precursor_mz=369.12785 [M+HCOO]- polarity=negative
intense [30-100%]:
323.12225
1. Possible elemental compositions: C19H20N2OS (0.0 ppm), C14H23F2O4P (-1.7 ppm), C11H24N4O3S2 (+2.1 ppm), C13H23Cl2FN4 (+3.9 ppm); 23 CHNOPSFCl formulas within 5 ppm
2. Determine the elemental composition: C19H20N2OS
3. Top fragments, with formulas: 323.12225 C19H19N2OS-
4. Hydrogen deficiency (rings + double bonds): 11
5. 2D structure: O=C(NCC1(c2ccsc2)CCCC1)c1cc2ccccc2[nH]1
6. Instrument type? Orbitrap ID-X
7. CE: NCE 20%
